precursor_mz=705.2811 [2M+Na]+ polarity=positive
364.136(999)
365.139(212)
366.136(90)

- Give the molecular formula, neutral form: C17H24FNO3S
- Which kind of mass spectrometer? Bruker timsTOF Pro 2
- CE: 20 eV
- Collision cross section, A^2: 247.6
